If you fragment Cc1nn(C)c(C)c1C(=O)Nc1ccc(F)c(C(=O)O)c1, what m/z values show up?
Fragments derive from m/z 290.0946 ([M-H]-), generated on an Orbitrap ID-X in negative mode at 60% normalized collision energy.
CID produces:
│ mz │ RA │
│ 41.9981 │ 1.000 │
│ 110.0406 │ 0.659 │
│ 176.0823 │ 0.604 │
│ 90.0344 │ 0.434 │
│ 116.0137 │ 0.320 │
│ 109.0767 │ 0.264 │
│ 107.0610 │ 0.201 │
│ 161.0589 │ 0.200 │
│ 136.0198 │ 0.184 │
│ 226.0980 │ 0.170 │
│ 152.0822 │ 0.121 │
│ 210.0666 │ 0.103 │
│ 94.0531 │ 0.098 │
│ 65.9980 │ 0.077 │
│ 183.0557 │ 0.068 │
│ 40.0188 │ 0.061 │
